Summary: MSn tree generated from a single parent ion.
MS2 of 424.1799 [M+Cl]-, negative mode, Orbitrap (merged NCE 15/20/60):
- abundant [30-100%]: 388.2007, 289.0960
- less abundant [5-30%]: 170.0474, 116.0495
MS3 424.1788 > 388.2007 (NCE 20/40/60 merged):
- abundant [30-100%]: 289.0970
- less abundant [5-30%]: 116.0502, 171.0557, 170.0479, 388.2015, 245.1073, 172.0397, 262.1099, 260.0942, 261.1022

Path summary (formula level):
C24H27ClN3O2- -(ClH)-> C24H26N3O2-
Formula	C24H27N3O2
Smiles	C1CN(C(=O)c2[nH]c3ccc(C)cc3c2NC(=O)c2cccc(C)c2)CCC1C
